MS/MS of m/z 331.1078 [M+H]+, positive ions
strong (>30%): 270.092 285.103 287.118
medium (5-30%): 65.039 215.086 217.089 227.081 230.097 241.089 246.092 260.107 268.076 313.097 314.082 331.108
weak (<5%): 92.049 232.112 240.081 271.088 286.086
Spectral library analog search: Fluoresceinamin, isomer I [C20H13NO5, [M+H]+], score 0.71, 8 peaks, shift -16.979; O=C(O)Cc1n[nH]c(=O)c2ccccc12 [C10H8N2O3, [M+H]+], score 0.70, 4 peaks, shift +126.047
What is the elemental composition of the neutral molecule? C20H14N2O3
What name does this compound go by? Rhodamine 110
Propose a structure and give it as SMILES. c1cccc(C(=O)O)c1-c1c2ccc(=N)cc-2oc2cc(N)ccc12
Instrument: Orbitrap ID-X
Which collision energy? 75% (normalized)
